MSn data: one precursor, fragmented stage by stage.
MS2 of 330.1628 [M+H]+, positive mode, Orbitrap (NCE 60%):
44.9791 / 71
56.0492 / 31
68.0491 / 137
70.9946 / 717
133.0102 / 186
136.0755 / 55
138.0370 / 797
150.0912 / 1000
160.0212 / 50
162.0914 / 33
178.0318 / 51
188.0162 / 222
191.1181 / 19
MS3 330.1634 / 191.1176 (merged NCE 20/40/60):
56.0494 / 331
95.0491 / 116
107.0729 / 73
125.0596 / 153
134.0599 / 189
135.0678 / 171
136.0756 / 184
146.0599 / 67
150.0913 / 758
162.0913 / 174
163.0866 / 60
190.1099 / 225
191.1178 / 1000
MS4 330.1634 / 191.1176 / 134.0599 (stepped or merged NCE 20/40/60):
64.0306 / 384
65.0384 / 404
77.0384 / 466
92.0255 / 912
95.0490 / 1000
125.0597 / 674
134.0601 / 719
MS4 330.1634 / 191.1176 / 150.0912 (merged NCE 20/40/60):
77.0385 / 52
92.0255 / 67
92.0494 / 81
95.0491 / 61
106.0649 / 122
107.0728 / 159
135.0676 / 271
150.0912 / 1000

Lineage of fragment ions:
C18H24N3OS+, minus C7H9NS gives C11H15N2O+, minus C3H7N gives C8H8NO+
C18H24N3OS+, minus C7H9NS gives C11H15N2O+, minus C2H3N gives C9H12NO+
{"formula": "C18H23N3OS", "smiles": "COc1cccc(N2CCN(Cc3csc(C4CC4)n3)CC2)c1"}
